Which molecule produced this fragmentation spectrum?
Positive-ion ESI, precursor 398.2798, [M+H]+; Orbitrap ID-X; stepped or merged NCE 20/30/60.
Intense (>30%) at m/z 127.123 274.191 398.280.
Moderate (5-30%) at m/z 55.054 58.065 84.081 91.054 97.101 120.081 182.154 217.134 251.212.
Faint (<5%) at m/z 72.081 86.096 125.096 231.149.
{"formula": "C24H35N3O2", "groups": "amide; lactam; tertiary amine; benzene ring", "smiles": "O=C1C(N2CCCN(C(=O)CC3CCCCC3)CC2)CCN1Cc1ccccc1"}
